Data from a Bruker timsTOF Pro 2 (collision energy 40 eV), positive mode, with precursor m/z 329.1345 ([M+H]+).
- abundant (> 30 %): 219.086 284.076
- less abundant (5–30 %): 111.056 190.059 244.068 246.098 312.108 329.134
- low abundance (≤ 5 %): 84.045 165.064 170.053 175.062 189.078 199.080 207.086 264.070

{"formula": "C13H15F3N6O", "rdbe": "8", "smiles": "C(F)(F)(F)c1cc(N(C)C)nc(NCc2nc(C)cc(=O)[nH]2)n1"}
